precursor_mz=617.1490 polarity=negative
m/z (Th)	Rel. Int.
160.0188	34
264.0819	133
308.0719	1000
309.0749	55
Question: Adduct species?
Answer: [2M-H]-
Question: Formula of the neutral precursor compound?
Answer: C13H15N3O4S
Question: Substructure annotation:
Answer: carboxylic acid, sulfonamide, benzene ring, pyrazole
Question: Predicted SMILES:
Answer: c1c(CCNS(=O)(=O)c2ccnn2C)cccc1C(=O)O
Question: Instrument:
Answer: Bruker timsTOF Pro 2
Question: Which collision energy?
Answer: 40 eV
Question: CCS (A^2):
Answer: 230.7
